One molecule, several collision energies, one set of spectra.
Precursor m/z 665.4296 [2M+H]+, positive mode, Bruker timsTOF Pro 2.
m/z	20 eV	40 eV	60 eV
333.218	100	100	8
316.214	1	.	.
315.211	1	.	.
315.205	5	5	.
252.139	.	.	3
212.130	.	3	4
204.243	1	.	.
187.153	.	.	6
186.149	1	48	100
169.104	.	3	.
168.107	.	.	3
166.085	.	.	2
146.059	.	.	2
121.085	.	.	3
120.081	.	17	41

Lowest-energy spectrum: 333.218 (C19H29N2O3+) on top. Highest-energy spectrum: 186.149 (C10H20NO2+) on top.
fragments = 333.218 C19H29N2O3+; 186.149 C10H20NO2+; 120.081 C8H10N+
formula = C19H28N2O3
smiles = CCOC1CC(O)C12CCN(C(=O)C(N)Cc1ccccc1)CC2
